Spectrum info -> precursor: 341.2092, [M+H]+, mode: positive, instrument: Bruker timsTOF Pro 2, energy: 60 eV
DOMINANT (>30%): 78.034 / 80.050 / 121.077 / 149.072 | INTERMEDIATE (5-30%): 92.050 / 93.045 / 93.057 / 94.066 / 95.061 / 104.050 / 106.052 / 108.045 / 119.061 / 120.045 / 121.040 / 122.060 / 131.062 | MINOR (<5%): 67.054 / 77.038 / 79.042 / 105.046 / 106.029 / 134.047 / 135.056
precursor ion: C18H25N6O+
formula: C18H24N6O
rdbe: 10
groups: amide; aniline nitrogen; pyridine; piperidine
smiles: Cc1ccc(NC2CCN(C(=O)c3cccnc3N(C)C)CC2)nn1
name: N-{1-[2-(dimethylamino)pyridine-3-carbonyl]piperidin-4-yl}-6-methylpyridazin-3-amine
